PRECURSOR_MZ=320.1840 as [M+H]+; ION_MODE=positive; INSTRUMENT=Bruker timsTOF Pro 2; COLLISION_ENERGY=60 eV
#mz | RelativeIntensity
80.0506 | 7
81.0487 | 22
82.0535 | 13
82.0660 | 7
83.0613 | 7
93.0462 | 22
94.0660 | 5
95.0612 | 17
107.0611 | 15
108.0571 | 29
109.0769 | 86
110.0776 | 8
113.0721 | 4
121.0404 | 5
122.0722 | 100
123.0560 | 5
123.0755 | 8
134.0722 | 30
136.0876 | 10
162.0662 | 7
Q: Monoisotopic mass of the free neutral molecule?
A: 319.1757
Q: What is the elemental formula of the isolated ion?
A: C14H22N7O2+
Q: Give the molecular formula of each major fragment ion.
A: 109.0769 C6H9N2+, 107.0611 C6H7N2+, 95.0612 C5H7N2+, 93.0462 C5H5N2+, 82.0535 C4H6N2+
Q: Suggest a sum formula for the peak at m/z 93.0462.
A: C5H5N2+
Q: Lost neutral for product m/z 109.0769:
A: C8H13N5O2
Q: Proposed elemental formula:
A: C14H21N7O2
Q: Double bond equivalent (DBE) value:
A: 8
Q: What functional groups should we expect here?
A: amide; alcohol; tertiary amine; pyrrolidine; pyrazole
Q: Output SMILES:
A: Cc1c(C(=O)N2CC(O)C(N(C)C)C2)nnn1-c1ccn(C)n1
